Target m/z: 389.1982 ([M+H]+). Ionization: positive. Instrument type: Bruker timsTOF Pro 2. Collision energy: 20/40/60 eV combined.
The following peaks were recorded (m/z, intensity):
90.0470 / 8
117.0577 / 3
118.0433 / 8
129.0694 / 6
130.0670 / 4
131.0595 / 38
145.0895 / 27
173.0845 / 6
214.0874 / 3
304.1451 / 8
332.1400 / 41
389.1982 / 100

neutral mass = 388.1899
precursor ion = C23H25N4O2+
fragments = 332.1400 C20H18N3O2+; 304.1451 C19H18N3O+; 145.0895 C10H11N+; 131.0595 C8H7N2+; 118.0433 C8H6O+
formula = C23H24N4O2
rdbe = 14
groups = amide; benzene ring; imidazole
smiles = O=C(NC1CC1)c1ccc(CN(C(=O)Cn2cnc3ccccc32)C2CC2)cc1
